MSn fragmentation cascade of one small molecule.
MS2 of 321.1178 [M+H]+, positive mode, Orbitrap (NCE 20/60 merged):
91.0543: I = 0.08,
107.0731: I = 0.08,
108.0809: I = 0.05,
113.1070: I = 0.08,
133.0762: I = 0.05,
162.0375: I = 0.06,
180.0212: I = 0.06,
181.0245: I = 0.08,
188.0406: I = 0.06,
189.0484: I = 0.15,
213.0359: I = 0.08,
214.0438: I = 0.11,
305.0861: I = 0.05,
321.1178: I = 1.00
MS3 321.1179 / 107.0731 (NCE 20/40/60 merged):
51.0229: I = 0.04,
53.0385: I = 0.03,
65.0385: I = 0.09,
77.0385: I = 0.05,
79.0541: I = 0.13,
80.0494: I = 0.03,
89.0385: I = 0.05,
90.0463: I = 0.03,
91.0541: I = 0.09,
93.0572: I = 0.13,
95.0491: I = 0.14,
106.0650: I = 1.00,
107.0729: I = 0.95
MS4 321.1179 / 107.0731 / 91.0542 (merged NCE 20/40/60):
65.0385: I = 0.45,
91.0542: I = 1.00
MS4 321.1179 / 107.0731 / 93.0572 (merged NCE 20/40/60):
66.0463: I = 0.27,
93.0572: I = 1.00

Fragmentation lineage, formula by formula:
C18H17N4S+, minus C11H8N3S gives C7H9N+, minus H2N gives C7H7+
C18H17N4S+, minus C11H8N3S gives C7H9N+, minus CH2 gives C6H7N+
1. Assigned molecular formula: C18H16N4S
2. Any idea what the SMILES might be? Cc1cccc(Nc2ncnc3c2sc2c(C)cc(C)nc23)c1
